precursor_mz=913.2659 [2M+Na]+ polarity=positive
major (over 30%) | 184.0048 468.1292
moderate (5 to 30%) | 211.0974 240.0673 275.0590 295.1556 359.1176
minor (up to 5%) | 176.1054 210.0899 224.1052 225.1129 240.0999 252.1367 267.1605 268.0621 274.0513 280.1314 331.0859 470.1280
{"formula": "C23H27NO4S2", "smiles": "O=C(C(Sc1ccccc1)c1ccccc1)N(CC1CCCO1)C1CCS(=O)(=O)C1", "instrument": "Bruker timsTOF Pro 2", "collision_energy": "60 eV", "ccs": "288.3"}
